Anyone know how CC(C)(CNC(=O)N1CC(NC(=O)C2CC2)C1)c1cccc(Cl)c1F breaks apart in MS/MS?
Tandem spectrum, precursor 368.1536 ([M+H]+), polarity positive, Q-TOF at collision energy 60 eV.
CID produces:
74.061  5.4
94.066  11.8
107.030  7.3
124.076  11.0 "C7H10NO+"
141.103  16.5 "C7H13N2O+"
143.007  100.0
167.082  15.4 "C8H11N2O2+"
